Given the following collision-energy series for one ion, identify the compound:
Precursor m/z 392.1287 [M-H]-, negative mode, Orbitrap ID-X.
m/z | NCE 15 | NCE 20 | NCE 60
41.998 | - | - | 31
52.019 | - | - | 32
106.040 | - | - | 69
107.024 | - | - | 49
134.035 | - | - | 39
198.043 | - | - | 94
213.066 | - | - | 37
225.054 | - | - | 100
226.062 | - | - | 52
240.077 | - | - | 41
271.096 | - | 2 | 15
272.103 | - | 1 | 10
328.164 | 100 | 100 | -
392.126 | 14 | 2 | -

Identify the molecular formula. C18H23N3O5S
Deduced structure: C(=O)(Nc1c2c(nn1C(C)(C)C)CS(=O)(=O)C2)c1cccc(OC)c1OC
